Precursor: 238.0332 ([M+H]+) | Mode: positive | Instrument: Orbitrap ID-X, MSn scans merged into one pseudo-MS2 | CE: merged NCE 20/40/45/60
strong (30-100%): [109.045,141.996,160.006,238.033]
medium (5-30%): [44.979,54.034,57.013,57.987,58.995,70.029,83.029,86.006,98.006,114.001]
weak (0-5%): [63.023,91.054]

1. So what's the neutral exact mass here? 237.0260
2. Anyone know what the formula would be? C11H8FNO2S
3. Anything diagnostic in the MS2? 109.045 = fluorobenzyl, 91.054 = benzyl/tropylium
4. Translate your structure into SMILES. O=C(O)c1cnc(Cc2ccc(F)cc2)s1
